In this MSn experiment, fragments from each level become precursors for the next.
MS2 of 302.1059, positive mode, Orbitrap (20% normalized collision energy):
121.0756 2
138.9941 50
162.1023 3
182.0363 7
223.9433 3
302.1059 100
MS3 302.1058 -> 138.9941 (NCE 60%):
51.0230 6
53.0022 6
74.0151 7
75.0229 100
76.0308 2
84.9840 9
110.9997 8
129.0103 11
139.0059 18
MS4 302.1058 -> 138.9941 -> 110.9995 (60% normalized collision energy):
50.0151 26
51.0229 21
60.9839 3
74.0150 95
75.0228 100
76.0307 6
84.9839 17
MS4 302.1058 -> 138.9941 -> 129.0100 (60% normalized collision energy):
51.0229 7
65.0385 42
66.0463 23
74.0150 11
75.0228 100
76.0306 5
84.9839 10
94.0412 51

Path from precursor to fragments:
C16H17ClN3O+ -(C9H13N3)-> C7H4ClO+ -(CO)-> C6H4Cl+
{"adduct": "[M+H]+", "formula": "C16H16ClN3O", "name": "1-(2-chlorobenzoyl)-4-(2-pyridinyl)piperazine", "smiles": "c1ccc(N2CCN(C(=O)c3ccccc3Cl)CC2)nc1"}
